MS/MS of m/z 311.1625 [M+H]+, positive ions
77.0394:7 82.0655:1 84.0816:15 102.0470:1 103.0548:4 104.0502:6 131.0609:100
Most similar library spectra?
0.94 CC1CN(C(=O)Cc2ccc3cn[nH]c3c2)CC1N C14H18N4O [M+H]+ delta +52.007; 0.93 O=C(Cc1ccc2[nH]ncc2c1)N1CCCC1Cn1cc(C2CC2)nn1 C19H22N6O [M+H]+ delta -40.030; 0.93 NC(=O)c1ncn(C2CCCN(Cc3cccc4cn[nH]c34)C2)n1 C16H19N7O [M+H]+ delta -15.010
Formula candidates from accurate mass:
C14H23N4O2P (-2.1 ppm), C16H18N6O (+3.3 ppm), C15H25F3OS (-8.4 ppm); 32 CHNOPSFCl formulas within 10 ppm
What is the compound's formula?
C16H18N6O
Anyone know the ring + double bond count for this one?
11
Annotated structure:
O=C(Cc1ccc2[nH]ncc2c1)N1CCCC1Cn1ccnn1
Instrument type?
Bruker timsTOF Pro 2
Energy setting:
60 eV
CCS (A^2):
167.6
